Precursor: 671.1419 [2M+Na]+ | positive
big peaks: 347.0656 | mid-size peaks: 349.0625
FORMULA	C12H15F3N2O3S
INSTRUMENT	Bruker timsTOF Pro 2
COLLISION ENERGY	40 eV
CCS	235.3
